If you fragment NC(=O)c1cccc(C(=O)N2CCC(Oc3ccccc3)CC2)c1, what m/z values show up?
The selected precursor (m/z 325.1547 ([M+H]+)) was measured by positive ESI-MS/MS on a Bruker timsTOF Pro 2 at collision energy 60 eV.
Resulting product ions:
189.067:6 160.040:5 148.040:65 120.045:51 103.019:97 92.050:100 75.023:39 74.016:5
